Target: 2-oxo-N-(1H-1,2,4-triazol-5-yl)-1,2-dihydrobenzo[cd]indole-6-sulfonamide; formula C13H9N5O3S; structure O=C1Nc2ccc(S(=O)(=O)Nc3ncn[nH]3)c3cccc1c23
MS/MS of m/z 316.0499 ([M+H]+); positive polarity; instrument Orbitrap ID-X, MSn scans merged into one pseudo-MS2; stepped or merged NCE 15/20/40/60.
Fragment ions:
63.0228:0.051
75.0228:0.049
113.0385:0.410
114.0338:0.063
128.0494:0.209
129.0446:0.060
140.0494:0.902 <C10H6N+>
146.0600:0.047
156.0443:0.182
156.0555:0.056
168.0444:1.000 <C11H6NO+>
184.0393:0.748
186.0550:0.431
196.0506:0.049
232.0063:0.958 <C11H6NO3S+>
316.0504:0.050 <C13H10N5O3S+>
